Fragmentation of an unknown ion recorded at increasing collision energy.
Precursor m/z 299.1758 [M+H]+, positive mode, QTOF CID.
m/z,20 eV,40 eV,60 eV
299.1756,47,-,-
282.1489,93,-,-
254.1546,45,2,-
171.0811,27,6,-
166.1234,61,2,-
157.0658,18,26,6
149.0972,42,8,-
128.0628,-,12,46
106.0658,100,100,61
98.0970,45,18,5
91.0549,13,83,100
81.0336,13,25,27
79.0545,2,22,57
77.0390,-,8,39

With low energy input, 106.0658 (C7H8N+) is the prominent product ion; with high energy input, 91.0549 (C7H7+) is.
Annotated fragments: 282.1489 C18H20NO2+, 254.1546 C17H20NO+, 171.0811 C12H11O+, 166.1234 C10H16NO+, 149.0972 C10H13O+, 106.0658 C7H8N+, 98.0970 C6H12N+, 91.0549 C7H7+. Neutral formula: C18H22N2O2. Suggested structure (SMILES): CC1CCN(C(=O)C(N)c2ccccc2)C(c2ccco2)C1.
